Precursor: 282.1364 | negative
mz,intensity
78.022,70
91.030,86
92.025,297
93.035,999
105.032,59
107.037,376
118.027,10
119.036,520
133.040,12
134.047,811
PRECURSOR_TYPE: [M-H]-
Candidate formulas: C15H17N5O (+1.3 ppm), C11H22FNO6 (+2.0 ppm), C13H22N3O2P (-4.5 ppm), C11H25NO5S (-5.9 ppm), C14H21NO5 (+6.0 ppm); 17 CHNOPSFCl formulas within 10 ppm
Neutral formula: C15H17N5O
For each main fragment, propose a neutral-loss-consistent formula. 134.047 C5H4N5-; 119.036 C5H3N4-; 93.035 C6H5O-
Predicted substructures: benzene ring
Give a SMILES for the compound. CC(C)Oc1ccccc1CNc1ccc2nncn2n1
Instrument: Bruker timsTOF Pro 2
Collision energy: 60 eV
Collision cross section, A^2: 169.8
